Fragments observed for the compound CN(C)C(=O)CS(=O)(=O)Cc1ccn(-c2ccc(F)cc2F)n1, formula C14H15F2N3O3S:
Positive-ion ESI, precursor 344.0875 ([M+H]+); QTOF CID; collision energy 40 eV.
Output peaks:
high at m/z 193.058 [C10H7F2N2+].
mid at m/z 140.031	153.039	166.047.
low at m/z 146.041	164.031 [C9H4F2N+]	173.052.
Collision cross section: 170.9
